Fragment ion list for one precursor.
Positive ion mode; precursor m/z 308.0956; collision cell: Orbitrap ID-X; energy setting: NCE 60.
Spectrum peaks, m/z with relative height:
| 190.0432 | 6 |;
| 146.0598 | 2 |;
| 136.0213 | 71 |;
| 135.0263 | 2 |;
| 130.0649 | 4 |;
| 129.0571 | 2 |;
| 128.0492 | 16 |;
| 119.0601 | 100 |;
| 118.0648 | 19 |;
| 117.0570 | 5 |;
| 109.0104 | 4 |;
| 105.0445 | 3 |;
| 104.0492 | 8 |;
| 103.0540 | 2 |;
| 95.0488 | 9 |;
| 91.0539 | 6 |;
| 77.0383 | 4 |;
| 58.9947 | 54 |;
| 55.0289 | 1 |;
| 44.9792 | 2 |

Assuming [M+H]+, what neutral mass results? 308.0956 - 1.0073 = 307.0883 Da.
22 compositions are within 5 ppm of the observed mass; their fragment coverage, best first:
C16H13N5S -2.7 ppm, 96%
C9H18N5O3PS +5.0 ppm, 95%
C8H17N7O2S2 -0.6 ppm, 91%
C10H18ClN5O2S +4.4 ppm, 91%
Tie-break: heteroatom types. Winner C16H13N5S (-2.7 ppm, RDBE 13); runner-up C9H18N5O3PS needs more element kinds.
Assign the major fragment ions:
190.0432 C9H8N3S+, loss of C7H6N2
119.0601 C7H7N2+, loss of C9H7N3S
77.0383 C6H5+, loss of C10H9N5S; phenyl
Substructure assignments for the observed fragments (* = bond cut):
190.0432 *Cc1nnc(Nc2ccccc2)s1
119.0601 *n1cnc2ccccc21
77.0383 *c1ccccc1
Formula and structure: C16H13N5S; n1nc(Cn2cnc3ccccc32)sc1Nc1ccccc1
